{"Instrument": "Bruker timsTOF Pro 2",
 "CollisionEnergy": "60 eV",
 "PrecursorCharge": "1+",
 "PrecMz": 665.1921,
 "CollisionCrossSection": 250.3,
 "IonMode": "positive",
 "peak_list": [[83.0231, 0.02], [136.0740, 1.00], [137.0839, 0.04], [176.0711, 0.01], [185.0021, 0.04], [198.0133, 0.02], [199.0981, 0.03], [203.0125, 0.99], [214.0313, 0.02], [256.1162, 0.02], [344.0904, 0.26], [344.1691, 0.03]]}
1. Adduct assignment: [2M+Na]+
2. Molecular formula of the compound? C16H16FNO5
3. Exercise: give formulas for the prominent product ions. 344.0904 C16H16FNNaO5+; 137.0839 C8H11NO+; 136.0740 C6H11NNaO+
4. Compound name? 2-[1-(5-fluoro-1-benzofuran-2-yl)-N-(oxan-4-yl)formamido]acetic acid
5. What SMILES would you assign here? O=C(O)CN(C(=O)c1cc2cc(F)ccc2o1)C1CCOCC1
